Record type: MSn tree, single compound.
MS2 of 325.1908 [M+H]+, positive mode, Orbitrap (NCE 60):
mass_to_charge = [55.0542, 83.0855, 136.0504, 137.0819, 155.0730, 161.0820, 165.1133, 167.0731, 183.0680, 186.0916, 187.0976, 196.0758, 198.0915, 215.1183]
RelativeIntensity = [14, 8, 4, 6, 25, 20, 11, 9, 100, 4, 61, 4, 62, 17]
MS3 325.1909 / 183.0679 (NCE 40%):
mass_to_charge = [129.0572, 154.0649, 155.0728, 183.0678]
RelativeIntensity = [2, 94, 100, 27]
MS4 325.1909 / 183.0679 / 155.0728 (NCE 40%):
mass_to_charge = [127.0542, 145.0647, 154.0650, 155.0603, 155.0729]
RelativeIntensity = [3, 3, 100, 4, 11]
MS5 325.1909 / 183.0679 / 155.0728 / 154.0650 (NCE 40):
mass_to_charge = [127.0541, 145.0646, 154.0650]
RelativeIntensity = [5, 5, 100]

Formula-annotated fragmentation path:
C20H25N2O2+, minus C8H16NO gives C12H9NO+, minus CO gives C11H9N+, minus H gives C11H8N+
FORMULA	C20H24N2O2
NAME	2-CYCLOPENTYL-N-{[2-(4-METHOXYPHENYL)PYRIDIN-3-YL]METHYL}ACETAMIDE
SMILES	COc1ccc(-c2ncccc2CNC(=O)CC2CCCC2)cc1
